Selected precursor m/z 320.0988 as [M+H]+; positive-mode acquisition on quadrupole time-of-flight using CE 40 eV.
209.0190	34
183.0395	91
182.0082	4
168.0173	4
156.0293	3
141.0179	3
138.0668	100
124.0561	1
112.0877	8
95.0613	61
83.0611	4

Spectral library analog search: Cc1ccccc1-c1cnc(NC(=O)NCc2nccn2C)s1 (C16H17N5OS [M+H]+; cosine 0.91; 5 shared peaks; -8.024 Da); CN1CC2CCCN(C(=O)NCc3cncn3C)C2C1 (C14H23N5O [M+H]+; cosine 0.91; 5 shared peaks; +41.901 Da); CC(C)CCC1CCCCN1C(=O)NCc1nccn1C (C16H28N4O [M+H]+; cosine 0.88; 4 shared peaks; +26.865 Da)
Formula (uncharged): C14H14FN5OS
Main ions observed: 209.0190 C9H6FN2OS+, 183.0395 C8H8FN2S+, 138.0668 C6H8N3O+, 112.0877 C5H10N3+, 83.0611 C4H7N2+
Write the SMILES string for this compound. Cc1cc2sc(NC(=O)NCc3ccnn3C)nc2cc1F
